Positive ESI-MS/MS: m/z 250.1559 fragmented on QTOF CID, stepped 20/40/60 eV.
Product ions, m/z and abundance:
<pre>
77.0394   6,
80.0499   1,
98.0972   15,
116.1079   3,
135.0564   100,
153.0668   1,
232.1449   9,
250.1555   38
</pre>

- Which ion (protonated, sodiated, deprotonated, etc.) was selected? [M+H]+
- Monoisotopic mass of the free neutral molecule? 249.1477
- State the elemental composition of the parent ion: C13H20N3O2+
- Neutral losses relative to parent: H2O (water) to 232.1449
- Predicted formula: C13H19N3O2
- Deduced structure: CC1CC(O)CN(C(=O)c2n[nH]c3c2CCC3)C1
